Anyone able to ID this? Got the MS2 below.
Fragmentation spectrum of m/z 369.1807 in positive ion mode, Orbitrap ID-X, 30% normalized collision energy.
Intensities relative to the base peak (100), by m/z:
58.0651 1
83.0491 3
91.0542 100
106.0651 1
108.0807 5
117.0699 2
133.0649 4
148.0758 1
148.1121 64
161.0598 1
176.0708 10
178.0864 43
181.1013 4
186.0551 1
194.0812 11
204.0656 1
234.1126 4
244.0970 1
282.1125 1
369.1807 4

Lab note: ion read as [M+H]+, so M = 369.1807 - 1.0073 = 368.1734 Da.
Accurate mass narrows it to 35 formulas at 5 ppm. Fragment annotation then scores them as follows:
C21H24N2O4 -0.5 ppm, 100%
C15H25N6O3P +2.3 ppm, 100%
C18H25FN2O5 -3.6 ppm, 97%
C14H21FN8O3 +3.7 ppm, 100%
Equal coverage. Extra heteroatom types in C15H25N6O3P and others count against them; C21H24N2O4 stands (-0.5 ppm, RDBE 11).
Taking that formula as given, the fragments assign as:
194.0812 C10H12NO3+, loss of C11H13NO
178.0864 C10H12NO2+, loss of C11H13NO2
176.0708 C10H10NO2+, loss of C11H15NO2
148.1121 C10H14N+, loss of C11H11NO4
91.0542 C7H7+, loss of C14H18N2O4; benzyl/tropylium
Annotation: O1C(C(=O)NCc2ccccc2)C(C(=O)NCc2ccccc2)OC1(C)C, C21H24N2O4
What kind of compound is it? Ethers
